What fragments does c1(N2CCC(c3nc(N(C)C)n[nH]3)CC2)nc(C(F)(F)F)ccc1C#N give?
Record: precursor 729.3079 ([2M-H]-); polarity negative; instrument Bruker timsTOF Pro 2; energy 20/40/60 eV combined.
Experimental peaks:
moz = 165.115; rel_int = 0.09; label = C8H13N4-,
moz = 186.029; rel_int = 0.03; label = C7H3F3N3-,
moz = 364.150; rel_int = 1.00; label = C16H17F3N7-
Collision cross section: 264.1
